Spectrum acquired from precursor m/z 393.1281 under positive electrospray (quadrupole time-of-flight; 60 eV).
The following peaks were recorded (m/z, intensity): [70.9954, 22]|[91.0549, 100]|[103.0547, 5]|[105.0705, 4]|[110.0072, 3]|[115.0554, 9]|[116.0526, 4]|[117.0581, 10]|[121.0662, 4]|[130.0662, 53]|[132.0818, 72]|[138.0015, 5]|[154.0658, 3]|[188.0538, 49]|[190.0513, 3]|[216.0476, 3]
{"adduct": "[M+H]+", "formula": "C22H20N2O3S", "fragments": "188.0538 C11H10NS+; 132.0818 C9H10N+; 130.0662 C9H8N+; 117.0581 C8H7N+; 91.0549 C7H7+", "rdbe": "14", "smiles": "O=C(O)C1CN(C(=O)Cc2csc(Cc3ccccc3)n2)Cc2ccccc21"}
